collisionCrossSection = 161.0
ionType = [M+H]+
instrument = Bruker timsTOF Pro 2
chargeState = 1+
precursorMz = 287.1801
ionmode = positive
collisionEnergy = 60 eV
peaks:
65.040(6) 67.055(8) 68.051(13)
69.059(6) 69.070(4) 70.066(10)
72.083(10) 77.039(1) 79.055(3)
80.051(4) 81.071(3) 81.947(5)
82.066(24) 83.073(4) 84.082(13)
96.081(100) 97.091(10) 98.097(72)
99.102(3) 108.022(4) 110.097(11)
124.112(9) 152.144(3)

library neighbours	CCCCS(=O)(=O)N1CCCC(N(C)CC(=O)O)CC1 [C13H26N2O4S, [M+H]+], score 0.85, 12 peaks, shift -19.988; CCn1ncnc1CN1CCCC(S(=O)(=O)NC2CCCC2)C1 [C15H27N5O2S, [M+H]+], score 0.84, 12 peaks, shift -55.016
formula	C14H26N2O2S
smiles	O=S(=O)(CC1CC1)N1CCCC(N2CCCC2)CC1
name	1-cyclopropylmethanesulfonyl-4-(pyrrolidin-1-yl)azepane
